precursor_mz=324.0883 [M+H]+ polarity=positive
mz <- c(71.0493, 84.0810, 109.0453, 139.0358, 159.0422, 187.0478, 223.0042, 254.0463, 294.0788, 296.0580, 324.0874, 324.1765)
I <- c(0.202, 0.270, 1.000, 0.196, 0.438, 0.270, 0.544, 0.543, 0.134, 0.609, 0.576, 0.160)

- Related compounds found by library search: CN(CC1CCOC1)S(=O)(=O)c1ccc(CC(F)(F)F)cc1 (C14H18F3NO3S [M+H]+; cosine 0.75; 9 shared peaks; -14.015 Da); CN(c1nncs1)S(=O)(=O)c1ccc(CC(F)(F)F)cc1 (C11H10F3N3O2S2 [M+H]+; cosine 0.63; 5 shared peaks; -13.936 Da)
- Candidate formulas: C13H16F3NO3S (+2.2 ppm), C15H15ClFN3O2 (-8.2 ppm), C11H15F6NOS (+9.8 ppm); 67 CHNOPSFCl formulas within 10 ppm
- Elemental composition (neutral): C13H16F3NO3S
- Losses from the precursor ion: C2H4 (ethylene) to 296.0580
- 2D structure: CN(C1CCOC1)S(=O)(=O)c1ccc(CC(F)(F)F)cc1
- Instrument: Bruker timsTOF Pro 2
- Which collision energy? stepped 20/40/60 eV
- Collision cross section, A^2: 166.0
